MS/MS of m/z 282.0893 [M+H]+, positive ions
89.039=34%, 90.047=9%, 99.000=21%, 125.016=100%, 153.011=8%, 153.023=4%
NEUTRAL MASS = 281.0819
FORMULA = C14H16ClNO3
FRAGMENTS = 125.016 C7H6Cl+, 90.047 C7H6+, 89.039 C7H5+
DIAGNOSTIC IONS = 125.016 = chlorobenzyl
SMILES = Cc1ccc(C(=O)N2CCC(C)(C(=O)O)C2)cc1Cl
NAME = 1-(3-chloro-4-methylbenzoyl)-3-methylpyrrolidine-3-carboxylic acid
INSTRUMENT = Bruker timsTOF Pro 2
COLLISION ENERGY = 60 eV
CCS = 163.5
